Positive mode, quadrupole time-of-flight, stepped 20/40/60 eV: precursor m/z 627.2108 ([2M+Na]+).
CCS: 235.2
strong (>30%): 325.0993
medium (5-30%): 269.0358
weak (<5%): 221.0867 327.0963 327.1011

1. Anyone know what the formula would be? C13H19FN2O3S
2. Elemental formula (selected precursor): C26H38F2N4NaO6S2+
3. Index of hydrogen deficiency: 5
